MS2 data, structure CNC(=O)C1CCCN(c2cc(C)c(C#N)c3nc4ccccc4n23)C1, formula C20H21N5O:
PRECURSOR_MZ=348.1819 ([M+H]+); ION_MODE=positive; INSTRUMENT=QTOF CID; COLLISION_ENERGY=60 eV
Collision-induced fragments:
[261.1144, 348], [246.0904, 290], [235.0982, 1000], [223.0978, 245], [222.0918, 219],
[208.0865, 266], [207.0792, 262], [195.0792, 391]
